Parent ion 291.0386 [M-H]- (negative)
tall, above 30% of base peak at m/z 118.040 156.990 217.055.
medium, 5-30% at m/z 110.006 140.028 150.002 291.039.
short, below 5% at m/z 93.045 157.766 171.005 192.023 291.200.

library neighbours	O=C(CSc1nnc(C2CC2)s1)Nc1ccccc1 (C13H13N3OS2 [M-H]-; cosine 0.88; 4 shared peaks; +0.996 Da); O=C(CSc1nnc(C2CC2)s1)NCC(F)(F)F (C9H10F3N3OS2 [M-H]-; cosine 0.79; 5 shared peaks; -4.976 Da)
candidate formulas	C8H15ClF2N2O3S (-0.4 ppm), C12H12N4OS2 (+2.1 ppm), C10H14FN2O3PS (+4.1 ppm), C7H4F4N8O (+5.0 ppm), C13H13N2O2PS (+8.0 ppm); 69 CHNOPSFCl formulas within 10 ppm
formula	C12H12N4OS2
rdbe	9
smiles	O=C(CSc1nnc(C2CC2)s1)Nc1ccncc1
instrument	Bruker timsTOF Pro 2
collision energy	20/40/60 eV combined
ccs	177.0
